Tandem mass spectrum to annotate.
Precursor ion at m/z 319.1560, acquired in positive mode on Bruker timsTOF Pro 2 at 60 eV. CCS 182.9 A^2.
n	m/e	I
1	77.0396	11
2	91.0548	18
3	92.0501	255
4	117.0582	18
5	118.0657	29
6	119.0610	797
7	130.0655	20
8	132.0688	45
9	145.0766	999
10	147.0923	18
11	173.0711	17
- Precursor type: [M+H]+
- So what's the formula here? C19H18N4O
- Translate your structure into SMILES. Cc1cc2cc(NC(=O)Cc3cn4cccc(C)c4n3)ccc2[nH]1
